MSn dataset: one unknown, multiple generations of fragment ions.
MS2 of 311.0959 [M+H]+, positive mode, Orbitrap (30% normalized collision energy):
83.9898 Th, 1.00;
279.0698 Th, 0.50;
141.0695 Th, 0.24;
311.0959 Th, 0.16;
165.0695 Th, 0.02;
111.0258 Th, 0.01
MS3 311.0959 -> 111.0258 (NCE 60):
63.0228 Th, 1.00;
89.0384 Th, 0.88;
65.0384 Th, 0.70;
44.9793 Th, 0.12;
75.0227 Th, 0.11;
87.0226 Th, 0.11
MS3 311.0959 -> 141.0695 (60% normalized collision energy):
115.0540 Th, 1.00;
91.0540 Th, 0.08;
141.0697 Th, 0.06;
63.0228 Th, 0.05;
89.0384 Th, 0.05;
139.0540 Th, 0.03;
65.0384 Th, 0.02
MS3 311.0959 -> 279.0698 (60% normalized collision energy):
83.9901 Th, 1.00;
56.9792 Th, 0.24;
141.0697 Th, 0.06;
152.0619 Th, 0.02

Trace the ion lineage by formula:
C16H15N4OS+ -(C5H6N4OS)-> C11H9+
C16H15N4OS+ -(CH4O)-> C15H11N4S+
{"formula": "C16H14N4OS", "smiles": "COCc1nnc2sc(Cc3cccc4ccccc34)nn12"}
